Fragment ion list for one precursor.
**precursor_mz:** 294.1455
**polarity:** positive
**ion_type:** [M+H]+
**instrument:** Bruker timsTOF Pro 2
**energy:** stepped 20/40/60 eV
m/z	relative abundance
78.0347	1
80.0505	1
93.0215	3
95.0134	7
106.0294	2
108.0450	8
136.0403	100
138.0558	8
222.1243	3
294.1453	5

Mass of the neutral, [M+H]+ basis: 294.1455 - 1.0073 = 293.1382 Da
Candidates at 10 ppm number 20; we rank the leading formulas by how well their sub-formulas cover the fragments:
C14H19N3O4 +2.3 ppm, 100%
C8H20N7O3P +5.8 ppm, 24%
C13H22F2NO2P +8.9 ppm, 21%
Formula C14H19N3O4 matches the most product ion signal (+2.3 ppm, 7 rings plus double bonds).
Peak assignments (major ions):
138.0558 C7H8NO2+, loss of C7H12N2O2
136.0403 C7H6NO2+, loss of C7H14N2O2
108.0450 C6H6NO+, loss of C8H14N2O3
95.0134 C5H3O2+, loss of C9H17N3O2
Matched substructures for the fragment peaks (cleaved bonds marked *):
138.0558 *C(=O)c1ccc(OC)nc1
136.0403 *C(=O)c1ccc(OC)nc1
108.0450 *c1ccc(OC)nc1
Output: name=ethyl 4-(6-methoxypyridine-3-carbonyl)piperazine-1-carboxylate; formula=C14H19N3O4; smiles=CCOC(=O)N1CCN(C(=O)c2ccc(OC)nc2)CC1
